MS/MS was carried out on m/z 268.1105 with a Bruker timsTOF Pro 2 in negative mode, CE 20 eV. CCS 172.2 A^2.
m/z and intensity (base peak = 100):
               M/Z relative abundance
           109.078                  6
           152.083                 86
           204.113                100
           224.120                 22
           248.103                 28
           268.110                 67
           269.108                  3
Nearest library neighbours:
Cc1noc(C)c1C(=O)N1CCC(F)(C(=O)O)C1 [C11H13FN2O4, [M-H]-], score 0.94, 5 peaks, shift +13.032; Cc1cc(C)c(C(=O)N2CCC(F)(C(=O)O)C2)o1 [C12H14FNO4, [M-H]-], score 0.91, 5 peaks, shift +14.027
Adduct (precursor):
[M-H]-
What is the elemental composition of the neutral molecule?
C12H16FN3O3
Which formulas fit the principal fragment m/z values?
248.103 C12H14N3O3-, 224.120 C11H15FN3O-, 204.113 C11H14N3O-, 152.083 C7H10N3O-, 109.078 C6H9N2-
Canonical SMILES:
CCCn1cc(C(=O)N2CCC(F)(C(=O)O)C2)cn1
